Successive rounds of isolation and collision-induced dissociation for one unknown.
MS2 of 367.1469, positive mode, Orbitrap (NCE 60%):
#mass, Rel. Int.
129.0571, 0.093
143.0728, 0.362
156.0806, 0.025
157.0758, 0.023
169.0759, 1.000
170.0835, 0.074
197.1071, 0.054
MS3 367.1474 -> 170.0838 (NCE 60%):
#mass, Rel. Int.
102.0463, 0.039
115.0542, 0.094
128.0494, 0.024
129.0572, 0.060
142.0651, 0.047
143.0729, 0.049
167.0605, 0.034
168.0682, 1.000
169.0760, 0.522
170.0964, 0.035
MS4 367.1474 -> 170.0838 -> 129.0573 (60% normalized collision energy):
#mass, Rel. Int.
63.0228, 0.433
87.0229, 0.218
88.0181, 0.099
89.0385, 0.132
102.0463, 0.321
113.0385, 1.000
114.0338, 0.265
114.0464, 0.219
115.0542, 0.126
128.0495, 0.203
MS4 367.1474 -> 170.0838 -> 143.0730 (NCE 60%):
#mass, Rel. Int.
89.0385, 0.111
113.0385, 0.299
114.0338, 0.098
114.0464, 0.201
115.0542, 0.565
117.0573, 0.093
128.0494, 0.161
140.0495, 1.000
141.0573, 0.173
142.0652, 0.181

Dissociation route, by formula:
C21H23N2O2S+ -(C10H13O2S)-> C11H10N2+ -(C2H3N)-> C9H7N+
C21H23N2O2S+ -(C10H13O2S)-> C11H10N2+ -(CHN)-> C10H9N+
PRECURSOR_TYPE: [M+H]+
Molecular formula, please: C21H22N2O2S
Proposed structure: Cc1ccc(S(=O)(=O)c2cnc3ccccc3c2N2CCCC2)cc1C
